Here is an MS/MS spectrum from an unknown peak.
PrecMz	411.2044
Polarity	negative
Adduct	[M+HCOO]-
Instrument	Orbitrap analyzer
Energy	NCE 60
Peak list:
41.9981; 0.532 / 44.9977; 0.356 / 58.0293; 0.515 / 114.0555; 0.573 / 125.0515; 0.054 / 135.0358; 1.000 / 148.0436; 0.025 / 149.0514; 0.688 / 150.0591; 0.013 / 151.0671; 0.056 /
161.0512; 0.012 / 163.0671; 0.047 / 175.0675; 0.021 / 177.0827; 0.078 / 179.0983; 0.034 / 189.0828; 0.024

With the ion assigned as [M+HCOO]-, the free molecule has mass 411.2044 - 44.9982 = 366.2062.
5 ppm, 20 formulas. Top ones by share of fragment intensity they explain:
C16H29F3N4S -0.8 ppm, 53%
C12H28FN8O2P +1.4 ppm, 53%
C18H27FN4O3 -1.4 ppm, 99%
C11H24F2N10O2 +2.8 ppm, 54%
C11H27FN10OS -3.3 ppm, 53%
best_formula=C18H27FN4O3 ppm_error=-1.4 rdbe=7
Fragment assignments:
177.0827 C10H10FN2-, loss of C9H18N2O5
163.0671 C9H8FN2-, loss of C10H20N2O5
151.0671 C8H8FN2-, loss of C11H20N2O5
149.0514 C8H6FN2-, loss of C11H22N2O5
135.0358 C7H4FN2-, loss of C12H24N2O5
125.0515 C6H6FN2-, loss of C13H22N2O5
114.0555 C5H8NO2-, loss of C14H20FN3O3
58.0293 C2H4NO-, loss of C17H24FN3O4
41.9981 CNO-, loss of C18H28FN3O4; cyanate
Fragment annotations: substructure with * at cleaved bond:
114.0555 *C(=O)NC(C)(C)CO
58.0293 *N(*)C(C)=O
Note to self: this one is CC(=O)N1CCCN(c2ccc(F)cc2NC(=O)NC(C)(C)CO)CC1, C18H27FN4O3.
